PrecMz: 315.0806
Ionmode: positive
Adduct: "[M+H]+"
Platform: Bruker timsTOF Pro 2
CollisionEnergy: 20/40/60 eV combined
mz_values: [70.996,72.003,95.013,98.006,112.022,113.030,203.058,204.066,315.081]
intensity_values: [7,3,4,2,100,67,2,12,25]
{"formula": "C16H14N2O3S", "smiles": "Cc1ncc(COc2ccc(NC(=O)c3ccco3)cc2)s1", "name": "N-{4-[(2-methyl-1,3-thiazol-5-yl)methoxy]phenyl}furan-2-carboxamide"}
